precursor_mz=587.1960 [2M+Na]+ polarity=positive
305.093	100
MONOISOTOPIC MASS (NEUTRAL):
282.1038
Based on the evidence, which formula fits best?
C13H18N2O3S
Which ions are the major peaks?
305.093 C13H18N2NaO3S+
Instrument:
Bruker timsTOF Pro 2
Collision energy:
20 eV
Collision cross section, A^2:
229.4
